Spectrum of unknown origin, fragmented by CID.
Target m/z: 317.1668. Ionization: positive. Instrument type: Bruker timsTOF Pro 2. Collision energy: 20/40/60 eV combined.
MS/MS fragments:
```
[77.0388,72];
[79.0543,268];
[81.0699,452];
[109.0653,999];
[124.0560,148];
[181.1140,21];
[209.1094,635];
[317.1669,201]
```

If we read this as [M+H]+, the neutral should be 317.1668 - 1.0073 = 316.1595 Da.
Mass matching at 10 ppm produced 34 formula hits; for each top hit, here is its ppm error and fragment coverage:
C11H21FN8S +0.4 ppm, 100%
C15H22F2N2O3 -1.0 ppm, 100%
C18H21FN2O2 +2.6 ppm, 100%
C13H22ClFN6 +5.3 ppm, 100%
C13H19F3N6 -8.9 ppm, 100%
C18H21FN2O2 and C13H19F3N6 tie on the fragments. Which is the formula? C18H21FN2O2 (+2.6 ppm, RDBE 9).
Peak-by-peak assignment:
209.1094 C11H14FN2O+, loss of C7H8O
124.0560 C7H7FN+, loss of C11H15NO2
109.0653 C7H9O+, loss of C11H13FN2O
81.0699 C6H9+, loss of C12H13FN2O2
79.0543 C6H7+, loss of C12H15FN2O2
77.0388 C6H5+, loss of C12H17FN2O2; phenyl
Suggested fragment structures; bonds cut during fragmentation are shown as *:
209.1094 *N(C)C1CCN(c2ccccc2F)C1=O
124.0560 *CN(*)c1ccccc1F
109.0653 *C(=O)C1C2CCCC21
81.0699 *C1C2CCCC12
Result: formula C18H21FN2O2, SMILES CN(C(=O)C1C2CCCC21)C1CCN(c2ccccc2F)C1=O
